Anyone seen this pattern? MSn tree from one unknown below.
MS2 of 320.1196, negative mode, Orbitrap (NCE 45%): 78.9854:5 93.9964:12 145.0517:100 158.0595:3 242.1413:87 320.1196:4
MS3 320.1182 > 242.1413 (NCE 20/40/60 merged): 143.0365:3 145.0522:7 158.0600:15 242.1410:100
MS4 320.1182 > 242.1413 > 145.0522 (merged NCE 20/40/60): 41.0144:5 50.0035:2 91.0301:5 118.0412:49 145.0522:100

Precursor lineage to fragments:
C14H18N5O2S- -(CH2O2S)-> C13H16N5- -(C6H11N)-> C7H5N4-
Adduct: [M-H]-
Formula: C14H19N5O2S
Smiles: CS(=O)(=O)N1CCC(CNc2ncnc3cnccc23)CC1
